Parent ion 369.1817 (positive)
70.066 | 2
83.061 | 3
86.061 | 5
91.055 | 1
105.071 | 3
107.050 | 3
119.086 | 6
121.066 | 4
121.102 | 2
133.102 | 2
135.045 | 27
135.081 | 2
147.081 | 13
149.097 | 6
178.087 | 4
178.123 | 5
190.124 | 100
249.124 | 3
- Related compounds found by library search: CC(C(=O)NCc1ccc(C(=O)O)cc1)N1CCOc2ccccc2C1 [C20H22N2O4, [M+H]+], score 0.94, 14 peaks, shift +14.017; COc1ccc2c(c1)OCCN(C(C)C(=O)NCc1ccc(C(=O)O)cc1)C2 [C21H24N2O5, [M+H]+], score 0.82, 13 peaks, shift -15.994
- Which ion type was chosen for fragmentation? [M+H]+
- Neutral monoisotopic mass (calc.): 368.1736
- Best-fit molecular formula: C21H24N2O4
- Major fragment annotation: 190.124 C12H16NO+, 147.081 C10H11O+, 135.045 C8H7O2+
- Which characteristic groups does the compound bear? carboxylic acid; amide; tertiary amine; benzene ring
- Common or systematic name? 4-{[2-(7-methyl-2,3,4,5-tetrahydro-1,4-benzoxazepin-4-yl)propanamido]methyl}benzoic acid
- Predicted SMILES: Cc1ccc2c(c1)CN(C(C)C(=O)NCc1ccc(C(=O)O)cc1)CCO2
- Which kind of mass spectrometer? Bruker timsTOF Pro 2
- Which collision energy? 40 eV
- Collision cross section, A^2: 191.7
